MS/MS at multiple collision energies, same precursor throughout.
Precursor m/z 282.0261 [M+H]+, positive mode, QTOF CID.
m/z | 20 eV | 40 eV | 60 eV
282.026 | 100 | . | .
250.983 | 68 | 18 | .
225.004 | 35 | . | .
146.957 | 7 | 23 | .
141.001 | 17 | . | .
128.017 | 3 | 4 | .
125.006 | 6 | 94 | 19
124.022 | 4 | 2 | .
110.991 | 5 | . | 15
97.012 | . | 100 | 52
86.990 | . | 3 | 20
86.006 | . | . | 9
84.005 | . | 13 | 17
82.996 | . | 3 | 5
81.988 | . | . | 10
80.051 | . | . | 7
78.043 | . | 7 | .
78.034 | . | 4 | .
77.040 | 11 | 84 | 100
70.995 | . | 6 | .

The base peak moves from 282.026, C12H12NO3S2+, at the lowest energy to 77.040, C6H5+, at the highest.
{"formula": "C12H11NO3S2", "smiles": "CNC(=O)c1ccc(S(=O)(=O)c2ccccc2)s1"}
